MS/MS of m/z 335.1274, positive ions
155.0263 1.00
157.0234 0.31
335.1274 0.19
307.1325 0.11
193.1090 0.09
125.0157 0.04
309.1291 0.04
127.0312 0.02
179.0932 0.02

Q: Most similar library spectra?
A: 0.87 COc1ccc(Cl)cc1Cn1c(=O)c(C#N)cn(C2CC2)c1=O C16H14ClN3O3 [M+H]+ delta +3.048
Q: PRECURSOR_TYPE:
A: [M+H]+
Q: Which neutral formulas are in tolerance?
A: C16H19ClN4O2 (+1.4 ppm), C11H20Cl2N8 (+4.0 ppm), C10H21ClF2N4O4 (-5.4 ppm), C12H25Cl2FN2O3 (-7.5 ppm); 74 CHNOPSFCl formulas within 10 ppm
Q: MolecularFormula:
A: C16H19ClN4O2
Q: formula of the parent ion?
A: C16H20ClN4O2+
Q: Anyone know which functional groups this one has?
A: lactam, methoxy, tertiary amine, benzene ring, piperazine, pyrazole, aryl chloride
Q: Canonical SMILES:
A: COc1cccc(Cl)c1CN1CCN(c2cnn(C)c2)C(=O)C1
Q: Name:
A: 4-[(2-chloro-6-methoxyphenyl)methyl]-1-(1-methyl-1H-pyrazol-4-yl)piperazin-2-one
Q: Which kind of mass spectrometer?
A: Bruker timsTOF Pro 2
Q: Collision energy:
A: 20 eV
Q: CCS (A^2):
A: 179.4
